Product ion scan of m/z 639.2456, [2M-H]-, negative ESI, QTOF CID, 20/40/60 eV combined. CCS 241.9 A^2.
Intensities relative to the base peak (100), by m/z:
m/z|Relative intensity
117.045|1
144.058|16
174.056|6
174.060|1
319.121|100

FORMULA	C18H16N4O2
SMILES	O=C(c1ccc(-n2cnnc2)cc1)N1CCCc2cccc(O)c21
NAME	1-[4-(4H-1,2,4-triazol-4-yl)benzoyl]-1,2,3,4-tetrahydroquinolin-8-ol
